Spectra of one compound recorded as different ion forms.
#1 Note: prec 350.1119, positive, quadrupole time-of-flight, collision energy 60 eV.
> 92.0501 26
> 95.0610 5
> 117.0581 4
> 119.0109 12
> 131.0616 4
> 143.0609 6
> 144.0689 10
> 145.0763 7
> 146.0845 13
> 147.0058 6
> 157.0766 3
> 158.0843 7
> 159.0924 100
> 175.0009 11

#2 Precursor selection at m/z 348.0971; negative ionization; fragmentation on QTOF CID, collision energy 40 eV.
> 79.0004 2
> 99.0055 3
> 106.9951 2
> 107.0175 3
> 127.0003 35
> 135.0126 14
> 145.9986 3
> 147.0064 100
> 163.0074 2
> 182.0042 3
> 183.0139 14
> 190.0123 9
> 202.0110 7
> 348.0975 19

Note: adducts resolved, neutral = 349.1046 from 350.1119 as [M+H]+; 349.1044 from 348.0971 as [M-H]-.
formula	C17H14F3N3O2
fragments	from the [M+H]+ precursor, 175.0009 C7H2F3O2+, 158.0843 C10H10N2+, 145.0763 C9H9N2+, 143.0609 C9H7N2+, 119.0109 C5H2F3+
name	2,4,5-trifluoro-3-hydroxy-N-(2-{8-methylimidazo[1,2-a]pyridin-2-yl}ethyl)benzamide
smiles	Cc1cccn2cc(CCNC(=O)c3cc(F)c(F)c(O)c3F)nc12
